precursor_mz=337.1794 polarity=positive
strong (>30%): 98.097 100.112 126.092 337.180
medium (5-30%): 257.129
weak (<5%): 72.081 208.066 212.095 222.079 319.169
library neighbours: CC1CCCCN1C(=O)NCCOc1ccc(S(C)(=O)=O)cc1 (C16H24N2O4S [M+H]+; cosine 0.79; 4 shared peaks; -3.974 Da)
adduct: [M+H]+
formula: C17H25ClN4O
precursor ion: C17H26ClN4O+
fragments: 319.169 C17H24ClN4+; 126.092 C7H12NO+; 100.112 C6H14N+; 98.097 C6H12N+
smiles: CCN(CC(=O)N1CCN(Cc2ccc(Cl)cn2)CC1)C1CC1
instrument: Bruker timsTOF Pro 2
collision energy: 20 eV
ccs: 187.8
